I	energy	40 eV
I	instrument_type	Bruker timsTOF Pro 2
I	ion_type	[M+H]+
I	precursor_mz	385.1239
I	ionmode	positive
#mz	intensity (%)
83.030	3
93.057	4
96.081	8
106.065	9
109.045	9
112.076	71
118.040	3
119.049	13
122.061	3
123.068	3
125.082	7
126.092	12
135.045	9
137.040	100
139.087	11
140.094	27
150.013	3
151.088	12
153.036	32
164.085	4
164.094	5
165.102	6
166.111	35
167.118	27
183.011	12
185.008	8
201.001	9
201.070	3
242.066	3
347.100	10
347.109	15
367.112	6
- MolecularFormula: C17H21FN2O5S
- What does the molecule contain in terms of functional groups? carboxylic acid; lactam; sulfonamide; benzene ring; piperidine; aryl fluoride
- SMILES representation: Cc1cc(C(=O)O)c(F)c(S(=O)(=O)N2CCC3(CCN(C)C3=O)CC2)c1
